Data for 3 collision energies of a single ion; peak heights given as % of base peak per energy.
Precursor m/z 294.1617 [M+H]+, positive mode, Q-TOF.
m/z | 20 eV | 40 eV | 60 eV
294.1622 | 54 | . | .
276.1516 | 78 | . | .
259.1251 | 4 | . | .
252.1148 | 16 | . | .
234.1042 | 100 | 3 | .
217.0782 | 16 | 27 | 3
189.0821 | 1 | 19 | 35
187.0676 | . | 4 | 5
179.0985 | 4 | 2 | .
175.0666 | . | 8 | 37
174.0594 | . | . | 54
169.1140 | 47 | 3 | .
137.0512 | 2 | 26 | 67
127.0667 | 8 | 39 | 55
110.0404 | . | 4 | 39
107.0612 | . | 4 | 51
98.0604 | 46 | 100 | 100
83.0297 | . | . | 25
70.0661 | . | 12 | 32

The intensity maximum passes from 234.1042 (C12H13FN3O+) at low energy to 98.0604 (C5H8NO+) at high energy.
{"formula": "C15H20FN3O2", "smiles": "C(C)(C)Nc1cccc(F)c1NC(=O)C1CCCC(=O)N1"}
